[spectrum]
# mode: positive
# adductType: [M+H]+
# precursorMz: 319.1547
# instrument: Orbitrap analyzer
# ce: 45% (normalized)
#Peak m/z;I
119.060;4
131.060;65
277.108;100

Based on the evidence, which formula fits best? C19H18N4O. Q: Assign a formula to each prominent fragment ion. 277.108 C16H13N4O+, 131.060 C8H7N2+, 119.060 C7H7N2+. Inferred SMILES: C(#N)c1ccc(C(=O)NCc2ccc3c(c2)ncn3C(C)C)cc1. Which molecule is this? 4-CYANO-N-{[1-(PROPAN-2-YL)-1H-1,3-BENZODIAZOL-5-YL]METHYL}BENZAMIDE.
